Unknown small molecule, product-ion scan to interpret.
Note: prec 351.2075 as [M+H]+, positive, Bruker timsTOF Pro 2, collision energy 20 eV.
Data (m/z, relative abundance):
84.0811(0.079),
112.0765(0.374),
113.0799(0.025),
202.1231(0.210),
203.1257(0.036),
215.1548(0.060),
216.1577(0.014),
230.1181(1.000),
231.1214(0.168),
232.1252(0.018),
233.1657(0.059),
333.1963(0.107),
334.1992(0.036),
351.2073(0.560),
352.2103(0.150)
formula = C22H26N2O2
smiles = c1ccccc1CC(=O)N1CCCC(C(=O)Nc2cc(C)ccc2C)C1
